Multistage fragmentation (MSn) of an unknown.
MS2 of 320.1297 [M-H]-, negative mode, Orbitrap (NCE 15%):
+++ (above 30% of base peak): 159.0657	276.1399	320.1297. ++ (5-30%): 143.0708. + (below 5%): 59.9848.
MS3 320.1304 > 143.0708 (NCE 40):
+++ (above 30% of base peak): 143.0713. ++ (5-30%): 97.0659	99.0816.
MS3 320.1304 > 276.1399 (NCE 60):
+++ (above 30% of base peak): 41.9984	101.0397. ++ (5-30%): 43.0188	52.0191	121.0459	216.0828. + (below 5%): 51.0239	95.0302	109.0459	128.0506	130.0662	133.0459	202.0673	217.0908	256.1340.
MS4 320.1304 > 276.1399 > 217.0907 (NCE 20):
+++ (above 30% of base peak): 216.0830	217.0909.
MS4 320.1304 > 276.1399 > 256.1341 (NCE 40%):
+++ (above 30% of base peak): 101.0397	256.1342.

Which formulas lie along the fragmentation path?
C17H19FNO4- -(CO2)-> C16H19FNO2- -(C3H7O)-> C13H12FNO-
C17H19FNO4- -(CO2)-> C16H19FNO2- -(FH)-> C16H18NO2-
- Formula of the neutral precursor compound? C17H20FNO4
- Suggested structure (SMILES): CC1(C(=O)N2CCc3cc(F)c(C(=O)O)cc3C2)CCCOC1
